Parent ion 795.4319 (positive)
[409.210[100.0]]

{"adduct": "[2M+Na]+", "formula": "C22H30N2O4", "fragments": "409.210 C22H30N2NaO4+", "instrument": "Bruker timsTOF Pro 2", "collision_energy": "40 eV", "ccs": "273.1"}
